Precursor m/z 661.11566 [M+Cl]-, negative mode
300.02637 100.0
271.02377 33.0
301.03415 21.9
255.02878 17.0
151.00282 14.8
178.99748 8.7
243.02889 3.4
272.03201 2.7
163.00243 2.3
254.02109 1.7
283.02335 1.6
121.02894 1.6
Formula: C27H30O17
Fragments: 271.02377 C14H7O6-; 151.00282 C7H3O4-
Class: Phenylpropanoids and polyketides > Flavonoids
Np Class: Shikimates and Phenylpropanoids / Flavonoids / Flavonols
Groups: phenol; alcohol; glycoside; benzene ring
Smiles: O=c1c(OC2OC(COC3OC(CO)C(O)C(O)C3O)C(O)C(O)C2O)c(-c2ccc(O)c(O)c2)oc2cc(O)cc(O)c12
Name: Quercetin 3-gentiobioside
Instrument: Orbitrap ID-X
Collision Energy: NCE 60
